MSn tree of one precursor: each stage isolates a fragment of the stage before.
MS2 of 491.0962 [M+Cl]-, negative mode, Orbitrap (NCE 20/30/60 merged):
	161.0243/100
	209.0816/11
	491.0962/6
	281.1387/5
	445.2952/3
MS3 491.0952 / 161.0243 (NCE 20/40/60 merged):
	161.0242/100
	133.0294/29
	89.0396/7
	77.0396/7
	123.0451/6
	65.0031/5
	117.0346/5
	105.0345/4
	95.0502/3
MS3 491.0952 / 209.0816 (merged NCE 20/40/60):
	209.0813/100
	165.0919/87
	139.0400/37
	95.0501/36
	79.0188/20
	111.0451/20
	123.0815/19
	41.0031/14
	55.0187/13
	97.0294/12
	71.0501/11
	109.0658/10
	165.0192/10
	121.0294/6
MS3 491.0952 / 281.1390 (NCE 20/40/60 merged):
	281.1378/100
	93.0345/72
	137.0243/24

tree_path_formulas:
C20H24ClO12-, minus C11H19ClO9 gives C9H5O3-
C20H24ClO12-, minus C9H11ClO8 gives C11H13O4-
Top-ranked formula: C20H24O12. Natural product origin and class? Shikimates and Phenylpropanoids / Coumarins / Simple coumarins. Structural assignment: O=c1ccc2ccc(OC3OC(COC4OCC(O)C(O)C4O)C(O)C(O)C3O)cc2o1.
